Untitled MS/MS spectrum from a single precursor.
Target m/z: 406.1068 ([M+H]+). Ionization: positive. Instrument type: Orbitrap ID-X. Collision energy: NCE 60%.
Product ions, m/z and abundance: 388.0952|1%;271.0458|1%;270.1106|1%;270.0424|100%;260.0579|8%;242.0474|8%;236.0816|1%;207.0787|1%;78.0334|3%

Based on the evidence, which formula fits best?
C21H16ClN5O2
Compound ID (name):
4-{2-[(4-CHLOROPHENYL)AMINO]-1H-1,3-BENZODIAZOLE-5-CARBONYL}-N-METHYLPYRIDINE-2-CARBOXAMIDE
Molecular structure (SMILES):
CNC(=O)c1cc(C(=O)c2ccc3nc(Nc4ccc(Cl)cc4)[nH]c3c2)ccn1
